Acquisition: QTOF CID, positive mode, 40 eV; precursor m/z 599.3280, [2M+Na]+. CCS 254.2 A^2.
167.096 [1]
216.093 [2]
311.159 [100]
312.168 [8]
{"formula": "C14H20N6O", "fragments": "311.159 C14H20N6NaO+", "smiles": "CCC(=O)N1CCCN(c2ccc3nnc(C)n3n2)CC1"}
